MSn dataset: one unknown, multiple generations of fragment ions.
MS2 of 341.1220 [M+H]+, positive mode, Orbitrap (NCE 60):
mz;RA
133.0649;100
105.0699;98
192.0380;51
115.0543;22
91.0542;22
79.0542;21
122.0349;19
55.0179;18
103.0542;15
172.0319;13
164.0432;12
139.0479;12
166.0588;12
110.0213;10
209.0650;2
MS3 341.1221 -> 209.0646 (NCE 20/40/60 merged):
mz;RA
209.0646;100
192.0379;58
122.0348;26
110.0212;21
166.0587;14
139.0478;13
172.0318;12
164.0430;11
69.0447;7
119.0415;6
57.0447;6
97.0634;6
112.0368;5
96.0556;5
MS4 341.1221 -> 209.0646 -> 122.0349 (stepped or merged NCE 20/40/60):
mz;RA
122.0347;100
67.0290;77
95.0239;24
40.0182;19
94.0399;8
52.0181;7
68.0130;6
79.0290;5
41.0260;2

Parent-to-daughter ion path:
C15H16F3N4O2+ -(C9H8O)-> C6H8F3N4O+ -(CH4F3N)-> C5H4N3O+
Q: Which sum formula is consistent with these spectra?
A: C15H15F3N4O2
Q: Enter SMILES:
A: O=C(Nc1cnn(CC(F)(F)F)c1)NC1c2ccccc2CC1O
